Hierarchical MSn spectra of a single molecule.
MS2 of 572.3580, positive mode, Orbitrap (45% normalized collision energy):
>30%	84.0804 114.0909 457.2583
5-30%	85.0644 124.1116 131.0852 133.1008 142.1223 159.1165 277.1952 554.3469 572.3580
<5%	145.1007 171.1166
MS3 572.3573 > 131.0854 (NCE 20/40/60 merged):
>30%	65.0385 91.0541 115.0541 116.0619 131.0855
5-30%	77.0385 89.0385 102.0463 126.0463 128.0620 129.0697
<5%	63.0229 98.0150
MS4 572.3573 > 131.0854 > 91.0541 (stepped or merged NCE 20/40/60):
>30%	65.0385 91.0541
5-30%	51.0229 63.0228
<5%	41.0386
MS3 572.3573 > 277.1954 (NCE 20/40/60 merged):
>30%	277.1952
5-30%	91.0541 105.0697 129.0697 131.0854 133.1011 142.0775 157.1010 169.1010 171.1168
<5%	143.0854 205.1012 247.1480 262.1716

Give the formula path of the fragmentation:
C33H50NO7+ -(C23H39NO7)-> C10H11+ -(C3H4)-> C7H7+
C33H50NO7+ -(C12H25NO7)-> C21H25+
Which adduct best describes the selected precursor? [M+H]+. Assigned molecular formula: C33H49NO7. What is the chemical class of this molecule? Fluorenes. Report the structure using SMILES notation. Cc1c(C(C)C2NCC(C)CC2O)ccc2c1CC1C2CC=C2CC(OC3OC(CO)C(O)C(O)C3O)CCC21C. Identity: Veratrosine. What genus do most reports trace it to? Veratrum.
